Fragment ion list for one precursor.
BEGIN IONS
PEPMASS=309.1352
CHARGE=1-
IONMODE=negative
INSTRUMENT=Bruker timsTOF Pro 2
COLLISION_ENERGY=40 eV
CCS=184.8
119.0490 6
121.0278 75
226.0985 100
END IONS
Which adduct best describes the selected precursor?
[M-H]-
Neutral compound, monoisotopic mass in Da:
310.1430
Which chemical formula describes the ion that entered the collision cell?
C17H17N4O2-
Key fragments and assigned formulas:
226.0985 C13H12N3O-
Which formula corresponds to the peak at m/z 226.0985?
C13H12N3O-
Which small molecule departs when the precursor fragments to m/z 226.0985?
C4H5NO
Give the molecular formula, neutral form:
C17H18N4O2
Count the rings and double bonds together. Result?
11
Structural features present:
amide, benzene ring, pyrazole
SMILES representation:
Cc1cc(C(=O)Nc2cc(CCc3ccccc3C)n[nH]2)on1
Title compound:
3-methyl-N-{3-[2-(2-methylphenyl)ethyl]-1H-pyrazol-5-yl}-1,2-oxazole-5-carboxamide
